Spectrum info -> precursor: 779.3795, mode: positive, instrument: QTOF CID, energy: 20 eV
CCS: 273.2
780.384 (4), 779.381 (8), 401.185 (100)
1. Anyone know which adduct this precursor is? [2M+Na]+
2. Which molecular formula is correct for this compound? C23H26N2O3
